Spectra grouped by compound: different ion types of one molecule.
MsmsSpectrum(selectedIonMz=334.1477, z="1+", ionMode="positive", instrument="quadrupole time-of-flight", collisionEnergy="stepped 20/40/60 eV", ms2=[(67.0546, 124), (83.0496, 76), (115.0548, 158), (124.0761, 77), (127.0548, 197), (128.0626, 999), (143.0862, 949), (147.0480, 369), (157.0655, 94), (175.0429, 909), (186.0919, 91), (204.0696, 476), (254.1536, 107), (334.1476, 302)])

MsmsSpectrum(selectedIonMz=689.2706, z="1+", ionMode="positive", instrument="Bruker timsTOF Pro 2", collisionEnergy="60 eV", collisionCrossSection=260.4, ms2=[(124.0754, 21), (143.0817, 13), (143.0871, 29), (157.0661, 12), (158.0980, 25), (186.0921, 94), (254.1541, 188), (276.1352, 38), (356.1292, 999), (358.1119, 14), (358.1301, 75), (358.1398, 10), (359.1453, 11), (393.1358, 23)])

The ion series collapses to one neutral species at 333.1404 from 334.1477 as [M+H]+; 333.1407 from 689.2706 as [2M+Na]+.
Formula: C18H23NO3S
Fragments: from the [M+H]+ precursor, 204.0696 C8H14NO3S+; 175.0429 C7H11O3S+; 147.0480 C6H11O2S+; 143.0862 C11H11+; 128.0626 C10H8+
Smiles: CS(=O)(=O)CC1(CC(=O)N2CC=C(c3ccccc3)CC2)CC1
Name: 2-[1-(methanesulfonylmethyl)cyclopropyl]-1-(4-phenyl-1,2,3,6-tetrahydropyridin-1-yl)ethan-1-one
